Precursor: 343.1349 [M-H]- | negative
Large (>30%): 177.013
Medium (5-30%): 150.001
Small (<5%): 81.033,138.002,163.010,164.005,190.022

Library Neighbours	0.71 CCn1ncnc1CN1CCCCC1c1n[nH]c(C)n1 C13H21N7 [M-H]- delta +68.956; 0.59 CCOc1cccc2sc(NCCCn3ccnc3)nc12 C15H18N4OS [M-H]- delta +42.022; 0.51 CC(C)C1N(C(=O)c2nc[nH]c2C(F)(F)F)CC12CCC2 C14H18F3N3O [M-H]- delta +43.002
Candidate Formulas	C16H20N6OS (+0.7 ppm), C14H27Cl2FN2O2 (-3.4 ppm), C11H18ClFN10 (+9.7 ppm), C15H27ClF2O2S (+9.7 ppm); 70 CHNOPSFCl formulas within 10 ppm
Formula	C16H20N6OS
Name	6-ethoxy-2-{4-[(1H-1,2,4-triazol-3-yl)methyl]piperazin-1-yl}-1,3-benzothiazole
Smiles	CCOc1ccc2nc(N3CCN(Cc4nc[nH]n4)CC3)sc2c1
Instrument	Bruker timsTOF Pro 2
Collision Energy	60 eV
Ccs	194.9
